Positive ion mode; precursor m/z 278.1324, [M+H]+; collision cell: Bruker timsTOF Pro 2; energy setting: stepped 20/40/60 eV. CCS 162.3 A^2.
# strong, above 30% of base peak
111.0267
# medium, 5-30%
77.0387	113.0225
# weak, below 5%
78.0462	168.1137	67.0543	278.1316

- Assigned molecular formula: C14H19N3OS
- Top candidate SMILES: Cc1noc(C2CCN(Cc3ccc(C)s3)CC2)n1
